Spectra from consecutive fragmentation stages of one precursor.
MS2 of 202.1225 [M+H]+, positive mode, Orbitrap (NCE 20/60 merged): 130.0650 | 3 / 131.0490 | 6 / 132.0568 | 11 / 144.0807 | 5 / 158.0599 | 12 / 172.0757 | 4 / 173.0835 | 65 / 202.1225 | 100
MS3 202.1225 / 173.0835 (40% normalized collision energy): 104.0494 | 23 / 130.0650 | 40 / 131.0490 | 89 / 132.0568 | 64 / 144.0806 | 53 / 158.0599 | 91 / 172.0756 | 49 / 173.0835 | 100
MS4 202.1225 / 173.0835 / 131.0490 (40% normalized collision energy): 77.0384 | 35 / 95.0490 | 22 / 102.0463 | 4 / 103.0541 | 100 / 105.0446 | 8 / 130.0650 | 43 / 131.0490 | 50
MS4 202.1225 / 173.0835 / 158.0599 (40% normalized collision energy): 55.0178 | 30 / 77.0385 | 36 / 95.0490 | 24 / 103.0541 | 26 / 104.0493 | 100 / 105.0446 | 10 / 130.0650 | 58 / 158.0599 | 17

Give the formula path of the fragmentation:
C13H16NO+, minus C2H5 gives C11H11NO+, minus C2H4N gives C9H7O+
C13H16NO+, minus C2H5 gives C11H11NO+, minus CH3 gives C10H8NO+
formula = C13H15NO
smiles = CCCc1cc(=O)c2ccccc2n1C
name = Leptomerine
